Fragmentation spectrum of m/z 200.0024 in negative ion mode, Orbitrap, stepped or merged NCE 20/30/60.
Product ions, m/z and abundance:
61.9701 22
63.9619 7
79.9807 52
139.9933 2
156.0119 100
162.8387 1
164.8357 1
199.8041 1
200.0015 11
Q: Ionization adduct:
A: [M-H]-
Q: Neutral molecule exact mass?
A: 201.0096
Q: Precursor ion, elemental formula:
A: C7H6NO4S-
Q: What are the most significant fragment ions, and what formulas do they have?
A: 156.0119 C6H6NO2S-; 79.9807 H2NO2S-; 61.9701 NOS-
Q: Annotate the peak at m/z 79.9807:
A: H2NO2S-
Q: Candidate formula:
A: C7H7NO4S
Q: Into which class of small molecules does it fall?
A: Benzene and substituted derivatives / Benzenesulfonamides
Q: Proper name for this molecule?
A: 4-Sulfamoylbenzoic acid
Q: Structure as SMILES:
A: NS(=O)(=O)c1ccc(C(=O)O)cc1
